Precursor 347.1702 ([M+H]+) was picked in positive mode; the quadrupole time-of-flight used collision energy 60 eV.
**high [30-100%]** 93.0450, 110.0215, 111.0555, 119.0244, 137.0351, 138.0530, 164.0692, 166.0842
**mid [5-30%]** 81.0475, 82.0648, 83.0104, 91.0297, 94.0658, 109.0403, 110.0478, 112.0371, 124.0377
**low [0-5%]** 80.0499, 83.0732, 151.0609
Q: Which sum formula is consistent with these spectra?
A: C15H21F3N4O2
Q: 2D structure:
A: CCOc1ncccc1NC(=O)NCC1CCN(CC(F)(F)F)C1
